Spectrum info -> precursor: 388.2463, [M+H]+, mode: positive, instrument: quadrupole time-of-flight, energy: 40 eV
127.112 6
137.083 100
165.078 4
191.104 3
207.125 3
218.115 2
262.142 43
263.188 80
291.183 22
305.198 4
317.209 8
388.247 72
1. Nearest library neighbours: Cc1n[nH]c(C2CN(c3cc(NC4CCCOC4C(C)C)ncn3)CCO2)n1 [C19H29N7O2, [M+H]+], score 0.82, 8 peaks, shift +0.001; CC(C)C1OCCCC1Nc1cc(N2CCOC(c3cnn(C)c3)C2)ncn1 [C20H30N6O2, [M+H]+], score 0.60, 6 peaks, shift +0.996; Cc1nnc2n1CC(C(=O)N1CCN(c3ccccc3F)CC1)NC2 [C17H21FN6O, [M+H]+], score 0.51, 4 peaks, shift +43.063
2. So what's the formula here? C19H29N7O2
3. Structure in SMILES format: C1COC(C(C)C)C(Nc2ccnc(N3CCOC(c4nc(C)n[nH]4)C3)n2)C1
